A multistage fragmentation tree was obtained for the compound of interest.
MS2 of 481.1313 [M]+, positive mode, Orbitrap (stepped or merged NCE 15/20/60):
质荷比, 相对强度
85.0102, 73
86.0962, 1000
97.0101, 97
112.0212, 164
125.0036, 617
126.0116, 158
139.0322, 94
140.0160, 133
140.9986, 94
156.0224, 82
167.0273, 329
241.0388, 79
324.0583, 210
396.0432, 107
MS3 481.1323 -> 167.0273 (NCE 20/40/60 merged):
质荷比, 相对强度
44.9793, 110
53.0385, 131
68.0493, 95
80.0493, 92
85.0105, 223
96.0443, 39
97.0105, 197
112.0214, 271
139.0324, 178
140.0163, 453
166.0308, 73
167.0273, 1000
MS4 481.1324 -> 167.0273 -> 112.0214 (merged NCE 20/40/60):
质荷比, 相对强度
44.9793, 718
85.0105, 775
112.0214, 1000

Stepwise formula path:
C19H25N6O5S2+ -(C12H18N4O4S)-> C7H7N2OS+ -(C2HNO)-> C5H6NS+
1. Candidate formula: C19H25N6O5S2+
2. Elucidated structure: CON=C(C(=O)NC1C(=O)N2C(C(=O)O)=C(C[N+]3(C)CCCC3)CSC12)c1csc(N)n1
3. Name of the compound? cefepime
